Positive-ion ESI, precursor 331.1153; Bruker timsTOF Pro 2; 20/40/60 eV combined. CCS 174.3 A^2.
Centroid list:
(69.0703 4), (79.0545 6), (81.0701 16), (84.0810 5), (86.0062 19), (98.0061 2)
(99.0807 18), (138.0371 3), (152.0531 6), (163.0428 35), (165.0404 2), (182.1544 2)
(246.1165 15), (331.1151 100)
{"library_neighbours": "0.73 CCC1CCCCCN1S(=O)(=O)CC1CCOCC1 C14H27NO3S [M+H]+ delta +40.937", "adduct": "[M+H]+", "formula": "C14H22N2O3S2", "fragments": "246.1165 C11H20NO3S+, 163.0428 C6H11O3S+, 99.0807 C6H11O+, 86.0062 C3H4NS+, 81.0701 C6H9+", "diagnostic_ions": "84.0810 = tetrahydropyridinium (piperidine type)", "rdbe": "5", "groups": "sulfonamide; piperidine; thiazole", "smiles": "O=S(=O)(CC1CCOCC1)N1CCCCC1c1nccs1"}
